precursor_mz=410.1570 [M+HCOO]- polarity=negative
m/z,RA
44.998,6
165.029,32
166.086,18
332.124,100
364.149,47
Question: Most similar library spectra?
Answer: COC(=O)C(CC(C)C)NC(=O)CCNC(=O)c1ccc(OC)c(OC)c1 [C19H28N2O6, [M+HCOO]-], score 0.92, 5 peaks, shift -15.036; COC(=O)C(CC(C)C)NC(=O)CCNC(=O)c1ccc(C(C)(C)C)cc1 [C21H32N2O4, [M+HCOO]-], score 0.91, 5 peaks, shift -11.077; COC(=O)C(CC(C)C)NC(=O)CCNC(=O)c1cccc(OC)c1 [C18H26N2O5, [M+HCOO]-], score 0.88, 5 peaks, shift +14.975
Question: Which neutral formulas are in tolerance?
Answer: C17H23N3O6 (+0.3 ppm), C11H24FN9S2 (+2.2 ppm), C20H22F3NO2 (-4.0 ppm), C15H28NO7P (-4.2 ppm); 35 CHNOPSFCl formulas within 5 ppm
Question: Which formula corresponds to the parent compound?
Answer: C17H23N3O6
Question: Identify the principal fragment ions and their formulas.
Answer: 44.998 CHO2-
Question: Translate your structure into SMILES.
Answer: COC(=O)C(CC(C)C)NC(=O)CCNC(=O)c1ccc([N+](=O)[O-])cc1
Question: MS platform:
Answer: Orbitrap ID-X
Question: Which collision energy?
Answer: NCE 15%
